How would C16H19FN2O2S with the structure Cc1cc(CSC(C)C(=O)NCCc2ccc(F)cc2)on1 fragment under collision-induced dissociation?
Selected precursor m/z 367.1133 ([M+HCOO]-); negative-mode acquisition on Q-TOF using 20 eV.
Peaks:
strong (>30%): 128.0177 [C5H6NOS-] 234.0931 321.1074 [C16H18FN2O2S-]
medium (5-30%): 115.0226 [C5H7OS-] 280.0811
weak (<5%): 86.9905 [C3H3OS-] 287.1207
CCS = 184.4
